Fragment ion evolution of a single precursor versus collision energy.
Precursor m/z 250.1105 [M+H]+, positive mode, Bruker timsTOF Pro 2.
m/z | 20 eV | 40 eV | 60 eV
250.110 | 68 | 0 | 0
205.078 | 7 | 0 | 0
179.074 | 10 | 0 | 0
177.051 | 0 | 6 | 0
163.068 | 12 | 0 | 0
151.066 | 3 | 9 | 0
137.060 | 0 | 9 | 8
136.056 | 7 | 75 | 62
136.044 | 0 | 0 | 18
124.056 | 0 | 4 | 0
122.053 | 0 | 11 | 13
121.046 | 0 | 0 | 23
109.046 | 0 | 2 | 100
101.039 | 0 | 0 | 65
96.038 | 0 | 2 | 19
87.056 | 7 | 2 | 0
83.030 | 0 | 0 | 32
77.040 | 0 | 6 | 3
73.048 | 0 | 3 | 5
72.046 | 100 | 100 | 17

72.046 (C3H6NO+) is most intense at low collision energy but is overtaken by 109.046 (C7H6F+) at high collision energy.
{"formula": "C11H12FN5O", "smiles": "Cc1cc(-c2nnn(CCC(N)=O)n2)ccc1F"}
